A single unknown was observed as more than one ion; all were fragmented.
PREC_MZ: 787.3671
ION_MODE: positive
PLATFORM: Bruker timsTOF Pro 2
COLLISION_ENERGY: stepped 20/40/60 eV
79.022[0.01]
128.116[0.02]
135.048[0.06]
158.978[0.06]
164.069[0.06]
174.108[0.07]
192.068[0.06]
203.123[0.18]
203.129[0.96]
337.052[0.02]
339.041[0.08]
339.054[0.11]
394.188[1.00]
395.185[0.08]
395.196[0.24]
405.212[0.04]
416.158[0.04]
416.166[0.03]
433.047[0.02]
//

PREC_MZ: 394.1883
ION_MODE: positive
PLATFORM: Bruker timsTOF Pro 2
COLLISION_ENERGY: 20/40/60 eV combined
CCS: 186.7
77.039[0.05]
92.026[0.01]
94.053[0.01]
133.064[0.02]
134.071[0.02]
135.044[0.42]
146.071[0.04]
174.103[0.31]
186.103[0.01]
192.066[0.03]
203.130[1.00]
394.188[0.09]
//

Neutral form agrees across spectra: 393.1799 from 787.3671 as [2M+H]+; 393.1810 from 394.1883 as [M+H]+.
1. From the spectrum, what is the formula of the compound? C21H23N5O3
2. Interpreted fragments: from the [M+H]+ precursor, 203.130 C11H15N4+, 174.103 C10H12N3+, 146.071 C8H8N3+, 135.044 C8H7O2+, 77.039 C6H5+
3. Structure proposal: COc1ccccc1C(=O)NCC(=O)N1CCCC(c2nnc3ccccn23)C1
